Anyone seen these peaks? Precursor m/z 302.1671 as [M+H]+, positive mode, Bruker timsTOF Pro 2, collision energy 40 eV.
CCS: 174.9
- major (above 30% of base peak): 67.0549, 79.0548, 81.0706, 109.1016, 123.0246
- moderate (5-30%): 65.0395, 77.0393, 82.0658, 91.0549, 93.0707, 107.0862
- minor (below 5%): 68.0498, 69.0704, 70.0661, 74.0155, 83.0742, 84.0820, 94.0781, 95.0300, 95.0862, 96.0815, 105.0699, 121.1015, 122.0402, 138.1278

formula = C17H20FN3O
smiles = CC(NCc1noc(-c2ccccc2F)n1)C1CC1C1CC1
